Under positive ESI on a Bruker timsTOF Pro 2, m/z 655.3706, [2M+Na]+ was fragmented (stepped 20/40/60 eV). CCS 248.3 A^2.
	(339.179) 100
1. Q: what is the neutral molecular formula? C17H24N4O2
2. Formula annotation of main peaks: 339.179 C17H24N4NaO2+
3. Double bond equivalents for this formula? 8
